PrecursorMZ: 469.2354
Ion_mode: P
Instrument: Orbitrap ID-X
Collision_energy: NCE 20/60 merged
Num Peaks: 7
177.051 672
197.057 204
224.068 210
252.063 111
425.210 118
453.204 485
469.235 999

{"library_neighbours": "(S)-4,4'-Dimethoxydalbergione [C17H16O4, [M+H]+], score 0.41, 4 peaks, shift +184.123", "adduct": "[M+H]+", "neutral_mass": "468.2274", "formula": "C27H28N6O2", "precursor_ion": "C27H29N6O2+", "smiles": "c1(-c2nc3ccc(N4CCN(C)CC4)cc3[nH]2)ccc2nc(-c3ccc(OC)c(OC)c3)[nH]c2c1"}
